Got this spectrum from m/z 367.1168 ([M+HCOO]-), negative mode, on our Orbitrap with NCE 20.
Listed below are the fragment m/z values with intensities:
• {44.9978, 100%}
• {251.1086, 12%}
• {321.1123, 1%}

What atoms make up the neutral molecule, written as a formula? C15H18F4O3
Structure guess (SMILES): CC(C)(CC(O)(CO)C(F)(F)F)c1cc(F)cc2c1OCC2
